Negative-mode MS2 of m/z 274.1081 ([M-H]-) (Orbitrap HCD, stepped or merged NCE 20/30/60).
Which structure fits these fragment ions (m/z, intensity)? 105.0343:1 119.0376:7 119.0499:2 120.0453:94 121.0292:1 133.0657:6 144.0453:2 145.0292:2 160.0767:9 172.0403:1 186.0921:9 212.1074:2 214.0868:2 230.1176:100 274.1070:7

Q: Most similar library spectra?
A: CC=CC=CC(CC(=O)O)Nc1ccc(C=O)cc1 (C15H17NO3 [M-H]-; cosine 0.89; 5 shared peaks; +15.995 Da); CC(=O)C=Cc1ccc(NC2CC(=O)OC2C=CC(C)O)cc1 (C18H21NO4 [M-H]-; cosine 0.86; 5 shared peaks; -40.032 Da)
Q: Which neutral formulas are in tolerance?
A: C13H19F2NOS (-0.6 ppm), C15H17NO4 (-1.4 ppm), C10H18ClN5O2 (+1.7 ppm); 10 CHNOPSFCl formulas within 5 ppm
Q: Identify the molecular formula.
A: C15H17NO4
Q: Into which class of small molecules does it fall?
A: Benzoyl derivatives
Q: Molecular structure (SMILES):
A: CC(O)C=CC1OC(=O)CC1Nc1ccc(C=O)cc1
Q: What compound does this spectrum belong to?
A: Obscurolide A2
